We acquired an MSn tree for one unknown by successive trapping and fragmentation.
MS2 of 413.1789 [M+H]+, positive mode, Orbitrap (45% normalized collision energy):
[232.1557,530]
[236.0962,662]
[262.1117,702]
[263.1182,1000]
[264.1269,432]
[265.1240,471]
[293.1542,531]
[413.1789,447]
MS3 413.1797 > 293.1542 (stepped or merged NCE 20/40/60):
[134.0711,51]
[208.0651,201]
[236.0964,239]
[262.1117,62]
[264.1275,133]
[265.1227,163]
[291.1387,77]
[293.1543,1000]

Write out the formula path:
C17H29N6O2S2+ -(C4H8O2S)-> C13H21N6S+
Question: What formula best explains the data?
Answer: C17H28N6O2S2
Question: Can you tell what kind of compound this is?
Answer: Thioethers / Aryl thioethers
Question: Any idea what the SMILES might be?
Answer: CCCCS(=O)(=O)N1CCc2c(c(-c3nnc(SCC)n3CC)nn2C)C1
